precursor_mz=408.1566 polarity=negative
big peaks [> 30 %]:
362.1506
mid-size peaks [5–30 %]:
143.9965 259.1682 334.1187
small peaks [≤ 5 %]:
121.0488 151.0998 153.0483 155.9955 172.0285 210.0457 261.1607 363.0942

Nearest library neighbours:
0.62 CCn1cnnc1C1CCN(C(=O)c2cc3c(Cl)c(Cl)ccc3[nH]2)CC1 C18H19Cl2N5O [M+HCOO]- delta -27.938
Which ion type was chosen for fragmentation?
[M+HCOO]-
Which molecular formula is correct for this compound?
C16H22ClN7O
Major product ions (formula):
362.1506 C16H21ClN7O-; 334.1187 C14H17ClN7O-; 210.0457 C9H9ClN3O-; 172.0285 C6H7ClN3O-; 151.0998 C7H11N4-; 143.9965 C4H3ClN3O-
Q: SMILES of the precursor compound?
CCOc1nc(NCC2CCCN2c2cc(NC)ncn2)ncc1Cl
Instrument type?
Bruker timsTOF Pro 2
Which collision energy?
20/40/60 eV combined
CCS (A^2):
200.1
